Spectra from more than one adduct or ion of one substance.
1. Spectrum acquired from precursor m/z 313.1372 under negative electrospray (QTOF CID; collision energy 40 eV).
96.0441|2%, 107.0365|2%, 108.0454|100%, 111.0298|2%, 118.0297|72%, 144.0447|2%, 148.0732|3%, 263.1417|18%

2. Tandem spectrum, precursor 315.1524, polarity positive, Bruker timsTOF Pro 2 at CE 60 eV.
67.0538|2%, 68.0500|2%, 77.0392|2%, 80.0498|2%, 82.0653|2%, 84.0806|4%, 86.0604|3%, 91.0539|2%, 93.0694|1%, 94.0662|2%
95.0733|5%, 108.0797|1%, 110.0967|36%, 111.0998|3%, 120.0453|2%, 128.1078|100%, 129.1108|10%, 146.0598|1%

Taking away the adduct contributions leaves 314.1445 from 313.1372 as [M-H]-; 314.1451 from 315.1524 as [M+H]+.
1. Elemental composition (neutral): C15H20F2N2O3
2. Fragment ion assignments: from the [M+H]+ precursor, 128.1078 C7H14NO+; 110.0967 C7H12N+; 95.0733 C6H9N+; 86.0604 C4H8NO+; 84.0806 C5H10N+
3. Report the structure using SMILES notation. CC1CN(C(C)C(=O)Nc2ccccc2OC(F)F)CC1O
